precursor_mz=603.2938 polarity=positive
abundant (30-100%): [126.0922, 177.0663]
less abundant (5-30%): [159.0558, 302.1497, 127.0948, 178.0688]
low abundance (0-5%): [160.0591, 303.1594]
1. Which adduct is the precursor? [2M+H]+
2. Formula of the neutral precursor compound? C16H19N3O3
3. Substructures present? ester; lactam; benzene ring; imidazole
4. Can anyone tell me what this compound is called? 2-(2-oxopiperidin-1-yl)ethyl 1-methyl-1H-1,3-benzodiazole-5-carboxylate
5. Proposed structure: O=C(OCCN1CCCCC1=O)c1ccc2c(c1)ncn2C
6. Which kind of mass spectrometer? Bruker timsTOF Pro 2
7. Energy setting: 40 eV
8. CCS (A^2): 240.8
